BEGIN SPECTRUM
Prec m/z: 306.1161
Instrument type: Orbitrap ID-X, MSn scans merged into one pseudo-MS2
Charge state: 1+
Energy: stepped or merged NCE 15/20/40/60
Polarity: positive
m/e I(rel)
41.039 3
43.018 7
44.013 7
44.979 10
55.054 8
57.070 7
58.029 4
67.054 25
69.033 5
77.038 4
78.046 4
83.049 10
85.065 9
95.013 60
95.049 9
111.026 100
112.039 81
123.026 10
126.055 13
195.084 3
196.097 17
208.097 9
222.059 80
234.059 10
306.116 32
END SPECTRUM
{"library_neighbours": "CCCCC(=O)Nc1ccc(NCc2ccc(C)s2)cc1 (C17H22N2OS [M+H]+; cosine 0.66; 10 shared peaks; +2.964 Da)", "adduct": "[M+H]+", "candidate_formulas": "C8H21ClFN5O2S (-0.1 ppm), C16H19NO3S (+0.8 ppm), C9H19N7OS2 (-1.4 ppm), C13H20FNO4S (-2.9 ppm), C11H20ClN5OS (+3.7 ppm); 18 CHNOPSFCl formulas within 5 ppm", "formula": "C16H19NO3S", "groups": "amide, furan, thiophene", "smiles": "O=C(c1ccco1)N(CCc1cccs1)C1CCOCC1"}
